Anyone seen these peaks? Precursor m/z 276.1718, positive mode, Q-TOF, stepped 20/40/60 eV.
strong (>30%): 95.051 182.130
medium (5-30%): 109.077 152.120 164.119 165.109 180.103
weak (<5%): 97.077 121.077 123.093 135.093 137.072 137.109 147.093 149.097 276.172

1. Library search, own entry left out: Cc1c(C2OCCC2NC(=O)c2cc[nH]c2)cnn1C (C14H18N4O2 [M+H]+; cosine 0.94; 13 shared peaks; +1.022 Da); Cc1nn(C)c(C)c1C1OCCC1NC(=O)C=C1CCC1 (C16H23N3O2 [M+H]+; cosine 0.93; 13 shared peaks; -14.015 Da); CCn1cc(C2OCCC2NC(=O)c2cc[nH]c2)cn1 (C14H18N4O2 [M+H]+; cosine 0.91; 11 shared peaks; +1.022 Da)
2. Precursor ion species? [M+H]+
3. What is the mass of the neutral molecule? 275.1634
4. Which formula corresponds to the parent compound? C15H21N3O2
5. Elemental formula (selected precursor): C15H22N3O2+
6. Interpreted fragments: 182.130 C9H16N3O+, 180.103 C10H14NO2+, 164.119 C9H14N3+, 152.120 C8H14N3+, 95.051 C6H7O+
7. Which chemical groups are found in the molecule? amide, pyrazole
8. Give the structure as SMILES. Cc1c(C2OCCC2NC(=O)C=C2CCC2)cnn1C
